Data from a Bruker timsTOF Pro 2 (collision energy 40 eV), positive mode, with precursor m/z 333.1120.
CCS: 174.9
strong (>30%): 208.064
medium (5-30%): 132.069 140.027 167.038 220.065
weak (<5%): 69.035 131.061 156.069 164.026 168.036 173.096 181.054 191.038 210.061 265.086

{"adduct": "[M+H]+", "formula": "C16H17ClN4O2", "groups": "amide, benzene ring, pyrazole, aryl chloride", "smiles": "Cc1cc(NC(=O)CNC(=O)C2CC2)n(-c2cccc(Cl)c2)n1"}
